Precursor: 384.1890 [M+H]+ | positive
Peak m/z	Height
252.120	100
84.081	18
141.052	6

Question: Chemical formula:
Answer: C22H23F2N3O
Question: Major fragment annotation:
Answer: 252.120 C14H16F2NO+, 141.052 C8H7F2+, 84.081 C5H10N+
Question: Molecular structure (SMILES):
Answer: c1ccc2nc(C)n(CC3CCCN3C(=O)CCc3cc(F)ccc3F)c2c1
Question: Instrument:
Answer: Bruker timsTOF Pro 2
Question: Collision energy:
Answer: 40 eV
Question: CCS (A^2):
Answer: 177.8
